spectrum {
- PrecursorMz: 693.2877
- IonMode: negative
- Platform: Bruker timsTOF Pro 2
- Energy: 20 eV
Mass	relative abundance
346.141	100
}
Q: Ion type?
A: [2M-H]-
Q: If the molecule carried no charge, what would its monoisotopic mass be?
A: 347.1481
Q: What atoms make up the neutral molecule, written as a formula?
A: C17H21N3O5
Q: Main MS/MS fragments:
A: 346.141 C17H20N3O5-
